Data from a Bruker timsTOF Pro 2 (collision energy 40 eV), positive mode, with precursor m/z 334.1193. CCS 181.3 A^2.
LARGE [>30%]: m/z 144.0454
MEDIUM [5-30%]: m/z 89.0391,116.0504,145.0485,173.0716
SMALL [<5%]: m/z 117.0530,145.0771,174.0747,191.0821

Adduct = [M+H]+
Precursor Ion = C19H16N3O3+
Fragments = 173.0716 C10H9N2O+; 144.0454 C9H6NO+; 116.0504 C8H6N+
Formula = C19H15N3O3
Smiles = Cc1cccc2nc(COC(=O)c3cc4ccccc4[nH]3)cc(=O)n12
